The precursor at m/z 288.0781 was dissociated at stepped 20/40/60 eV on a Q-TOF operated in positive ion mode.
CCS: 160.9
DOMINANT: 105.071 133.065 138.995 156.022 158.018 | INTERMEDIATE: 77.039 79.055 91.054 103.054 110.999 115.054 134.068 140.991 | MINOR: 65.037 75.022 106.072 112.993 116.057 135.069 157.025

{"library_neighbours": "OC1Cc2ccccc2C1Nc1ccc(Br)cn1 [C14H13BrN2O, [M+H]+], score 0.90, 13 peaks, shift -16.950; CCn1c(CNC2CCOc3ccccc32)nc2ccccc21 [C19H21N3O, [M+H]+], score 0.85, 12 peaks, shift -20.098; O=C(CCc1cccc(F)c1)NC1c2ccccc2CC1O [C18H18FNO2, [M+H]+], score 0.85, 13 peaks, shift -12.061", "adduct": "[M+H]+", "candidate_formulas": "C6H12ClF2N7O2 (-0.3 ppm), C16H14ClNO2 (-1.7 ppm), C14H13ClF3N (+6.8 ppm); 41 CHNOPSFCl formulas within 10 ppm", "formula": "C16H14ClNO2", "rdbe": "10", "groups": "amide; alcohol; benzene ring; aryl chloride", "smiles": "O=C(NC1c2ccccc2CC1O)c1ccccc1Cl"}
